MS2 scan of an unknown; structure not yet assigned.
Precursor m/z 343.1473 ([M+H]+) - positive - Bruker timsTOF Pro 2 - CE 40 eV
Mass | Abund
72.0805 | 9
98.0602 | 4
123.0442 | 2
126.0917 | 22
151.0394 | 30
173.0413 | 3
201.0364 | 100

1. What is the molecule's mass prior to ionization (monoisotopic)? 342.1391
2. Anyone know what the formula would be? C16H20F2N2O4
3. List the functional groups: amide; methoxy; benzene ring; pyrrolidine
4. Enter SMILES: COc1cc(C(=O)NCCC(=O)N2CCCC2)ccc1OC(F)F
